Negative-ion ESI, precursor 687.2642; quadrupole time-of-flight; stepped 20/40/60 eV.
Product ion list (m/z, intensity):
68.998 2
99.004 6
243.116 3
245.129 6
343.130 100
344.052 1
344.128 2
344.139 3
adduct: [2M-H]-
neutral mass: 344.1348
formula: C16H19F3N2O3
smiles: CN1C(=O)CCCC1C(=O)Nc1ccc(COCC(F)(F)F)cc1
